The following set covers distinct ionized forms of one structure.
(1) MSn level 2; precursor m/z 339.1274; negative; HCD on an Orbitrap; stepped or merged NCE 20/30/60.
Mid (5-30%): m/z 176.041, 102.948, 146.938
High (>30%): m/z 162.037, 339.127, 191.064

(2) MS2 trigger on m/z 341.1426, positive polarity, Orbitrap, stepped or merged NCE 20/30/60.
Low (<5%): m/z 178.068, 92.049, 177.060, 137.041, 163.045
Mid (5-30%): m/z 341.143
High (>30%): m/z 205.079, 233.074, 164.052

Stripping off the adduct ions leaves 340.1347 from 339.1274 as [M-H]-, 340.1353 from 341.1426 as [M+H]+.
formula: C18H20N4OS
fragments: from the [M+H]+ precursor, 233.074 C12H13N2OS+; 205.079 C11H13N2S+; 164.052 C9H10NS+
smiles: Cc1ccc(C)c2sc(N(C)CC(=O)NCc3cccnc3)nc12
